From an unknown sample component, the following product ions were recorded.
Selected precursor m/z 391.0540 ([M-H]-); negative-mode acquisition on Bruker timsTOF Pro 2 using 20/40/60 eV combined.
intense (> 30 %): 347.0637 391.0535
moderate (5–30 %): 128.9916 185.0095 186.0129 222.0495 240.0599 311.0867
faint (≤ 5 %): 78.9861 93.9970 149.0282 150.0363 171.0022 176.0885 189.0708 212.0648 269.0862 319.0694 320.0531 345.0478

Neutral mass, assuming [M-H]-: 391.0540 + 1.0073 = 392.0613 Da.
Accurate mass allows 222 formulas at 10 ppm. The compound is C15H18ClFN2O5S (+1.0 ppm, 7 rings plus double bonds).
Formulas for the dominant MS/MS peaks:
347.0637 C14H17ClFN2O3S-, loss of carbon dioxide (CO2)
311.0867 C14H16FN2O3S-, loss of CHClO2
269.0862 C13H15ClFN2O-, loss of C2H2O4S
240.0599 C12H12ClFNO-, loss of C3H5NO4S
222.0495 C12H10ClFN-, loss of C3H7NO5S
186.0129 C8H6ClFNO-, loss of C7H11NO4S
150.0363 C8H5FNO-, loss of C7H12ClNO4S
128.9916 C6H3ClF-, loss of C9H14N2O5S
78.9861 CH3O2S-, loss of C14H14ClFN2O3
Fragment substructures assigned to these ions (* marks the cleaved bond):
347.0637 *CN(C(=O)c1ccc(F)c(Cl)c1)C1CCN(S(C)(=O)=O)CC1
311.0867 *CN(C(=O)c1ccc(F)c(*)c1)C1CCN(S(C)(=O)=O)CC1
269.0862 *CN(C(=O)c1ccc(F)c(Cl)c1)C1CCN(*)CC1
186.0129 *CN(*)C(=O)c1ccc(F)c(Cl)c1
Here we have 2-[1-(3-chloro-4-fluorophenyl)-N-(1-methanesulfonylpiperidin-4-yl)formamido]acetic acid, C15H18ClFN2O5S, whose SMILES is CS(=O)(=O)N1CCC(N(CC(=O)O)C(=O)c2ccc(F)c(Cl)c2)CC1.
